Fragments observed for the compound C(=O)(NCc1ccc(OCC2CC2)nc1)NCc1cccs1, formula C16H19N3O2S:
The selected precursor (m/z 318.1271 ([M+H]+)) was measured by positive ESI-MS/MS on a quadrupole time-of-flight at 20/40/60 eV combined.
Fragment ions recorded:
strong (>30%): 151.0507 [C7H7N2O2+] 264.0816 [C12H14N3O2S+]
medium (5-30%): 97.0113 [C5H5S+] 108.0450 [C6H6NO+] 133.0402 [C7H5N2O+] 318.1280 [C16H20N3O2S+]
weak (<5%): 78.0345 [C5H4N+] 80.0503 [C5H6N+] 96.0450 [C5H6NO+] 105.0454 [C6H5N2+] 106.0294 [C6H4NO+] 157.0436 [C6H9N2OS+]
CCS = 180.7
